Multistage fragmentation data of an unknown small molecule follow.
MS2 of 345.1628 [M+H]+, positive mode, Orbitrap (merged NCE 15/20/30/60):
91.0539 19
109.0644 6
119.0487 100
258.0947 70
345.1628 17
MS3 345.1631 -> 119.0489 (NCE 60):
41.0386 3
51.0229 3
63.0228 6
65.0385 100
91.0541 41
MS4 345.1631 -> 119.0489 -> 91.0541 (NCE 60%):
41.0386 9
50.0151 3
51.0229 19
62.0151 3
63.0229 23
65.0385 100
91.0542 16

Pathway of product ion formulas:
C19H25N2O2S+ -(C11H18N2OS)-> C8H7O+ -(CO)-> C7H7+
1. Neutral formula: C19H24N2O2S
2. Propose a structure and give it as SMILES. C1CN(C(c2cccs2)C(C)NC(=O)c2ccccc2C)CCO1
